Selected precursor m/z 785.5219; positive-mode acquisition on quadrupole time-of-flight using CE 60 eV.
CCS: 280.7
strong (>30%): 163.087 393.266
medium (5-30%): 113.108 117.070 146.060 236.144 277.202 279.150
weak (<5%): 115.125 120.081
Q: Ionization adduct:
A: [2M+H]+
Q: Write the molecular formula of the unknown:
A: C24H32N4O
Q: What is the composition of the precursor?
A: C48H65N8O2+
Q: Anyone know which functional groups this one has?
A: tertiary amine; urea; benzene ring; piperazine
Q: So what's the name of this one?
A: 3-(2,3-dihydro-1H-inden-1-yl)-1-({4-[(4-ethylpiperazin-1-yl)methyl]phenyl}methyl)urea
Q: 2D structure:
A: CCN1CCN(Cc2ccc(CNC(=O)NC3CCc4ccccc43)cc2)CC1
